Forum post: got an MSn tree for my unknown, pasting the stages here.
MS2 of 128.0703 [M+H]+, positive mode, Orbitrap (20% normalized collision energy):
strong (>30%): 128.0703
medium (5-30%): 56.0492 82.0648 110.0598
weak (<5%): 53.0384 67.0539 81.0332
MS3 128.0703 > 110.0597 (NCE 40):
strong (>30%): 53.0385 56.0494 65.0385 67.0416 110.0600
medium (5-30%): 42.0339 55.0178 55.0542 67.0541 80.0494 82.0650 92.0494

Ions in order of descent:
C6H10NO2+ -(H2O)-> C6H8NO+
Identify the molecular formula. C6H9NO2. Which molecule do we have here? 2-Azabicyclo[2.1.1]hexane-1-carboxylic acid. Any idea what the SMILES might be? O=C(O)C12CC(CN1)C2.
